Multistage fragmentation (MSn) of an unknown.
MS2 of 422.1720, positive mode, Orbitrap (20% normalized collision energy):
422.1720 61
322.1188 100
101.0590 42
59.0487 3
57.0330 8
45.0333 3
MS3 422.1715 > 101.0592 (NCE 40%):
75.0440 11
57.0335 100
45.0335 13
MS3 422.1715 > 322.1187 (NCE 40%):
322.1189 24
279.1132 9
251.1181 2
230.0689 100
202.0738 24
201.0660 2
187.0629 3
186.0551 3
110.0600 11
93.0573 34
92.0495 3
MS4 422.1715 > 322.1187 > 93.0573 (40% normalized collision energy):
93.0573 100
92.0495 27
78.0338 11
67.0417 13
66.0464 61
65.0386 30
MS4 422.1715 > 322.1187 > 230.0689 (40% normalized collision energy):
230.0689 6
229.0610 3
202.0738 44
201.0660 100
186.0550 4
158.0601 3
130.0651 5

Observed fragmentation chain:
C23H24N3O5+ -(C18H15N3O3)-> C5H9O2+
C23H24N3O5+ -(C5H8O2)-> C18H16N3O3+ -(C12H9N2O3)-> C6H7N+
C23H24N3O5+ -(C5H8O2)-> C18H16N3O3+ -(C6H6N)-> C12H10N2O3+
Which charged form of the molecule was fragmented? [M+H]+. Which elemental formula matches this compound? C23H23N3O5. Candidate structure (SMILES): c12ccc(OCc3ccccn3)cc1CCn1c-2cc(OCC2COCCO2)nc1=O. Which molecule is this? GPR84 antagonist 8.
